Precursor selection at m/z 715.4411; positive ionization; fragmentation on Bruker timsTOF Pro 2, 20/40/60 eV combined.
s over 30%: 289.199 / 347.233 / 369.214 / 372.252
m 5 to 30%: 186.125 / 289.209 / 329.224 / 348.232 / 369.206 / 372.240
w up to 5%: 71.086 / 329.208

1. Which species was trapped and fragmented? [2M+Na]+
2. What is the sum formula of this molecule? C20H30N2O3
3. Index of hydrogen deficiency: 7
4. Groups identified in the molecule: amide; alcohol; tertiary amine; benzene ring; piperidine
5. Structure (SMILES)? CC1CC(O)CN(C(=O)CC2(O)CCCN(Cc3ccccc3)C2)C1
